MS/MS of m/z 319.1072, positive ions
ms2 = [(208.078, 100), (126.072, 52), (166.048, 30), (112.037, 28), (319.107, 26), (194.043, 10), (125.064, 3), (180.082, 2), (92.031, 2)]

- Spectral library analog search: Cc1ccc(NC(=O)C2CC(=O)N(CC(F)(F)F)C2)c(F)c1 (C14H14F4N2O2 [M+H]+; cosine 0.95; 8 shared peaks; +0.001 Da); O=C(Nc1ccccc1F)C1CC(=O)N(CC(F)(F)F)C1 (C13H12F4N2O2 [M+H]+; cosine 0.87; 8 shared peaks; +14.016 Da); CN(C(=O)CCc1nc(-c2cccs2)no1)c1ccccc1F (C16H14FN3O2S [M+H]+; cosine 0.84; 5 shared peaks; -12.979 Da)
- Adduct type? [M+H]+
- What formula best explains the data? C14H14F4N2O2
- Which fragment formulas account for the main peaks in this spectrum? 208.078 C11H11FNO2+; 166.048 C6H7F3NO+; 126.072 C7H9FN+
- Assigned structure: Cc1ccc(F)c(NC(=O)C2CC(=O)N(CC(F)(F)F)C2)c1
- So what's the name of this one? N-(2-fluoro-5-methylphenyl)-5-oxo-1-(2,2,2-trifluoroethyl)pyrrolidine-3-carboxamide
- MS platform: Bruker timsTOF Pro 2
- Collision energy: 20 eV
- CCS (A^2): 170.6
